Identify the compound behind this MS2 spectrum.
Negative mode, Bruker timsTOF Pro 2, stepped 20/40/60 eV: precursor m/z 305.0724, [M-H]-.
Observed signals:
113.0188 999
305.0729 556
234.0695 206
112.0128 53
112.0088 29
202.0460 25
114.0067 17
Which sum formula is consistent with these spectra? C13H14N4O3S. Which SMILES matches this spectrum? O(C)c1ncccc1CNC(=O)C(=O)Nc1nc(C)cs1.
